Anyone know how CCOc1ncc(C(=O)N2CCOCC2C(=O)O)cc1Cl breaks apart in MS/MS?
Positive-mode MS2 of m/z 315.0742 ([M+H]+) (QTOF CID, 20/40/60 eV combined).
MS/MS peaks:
30-100%: 155.9854, 184.0170, 287.0431 | 5-30%: 72.9844, 86.0606, 127.9906, 158.0011, 173.9960, 315.0752 | 0-5%: 99.9954, 111.9961, 132.0663, 139.9906
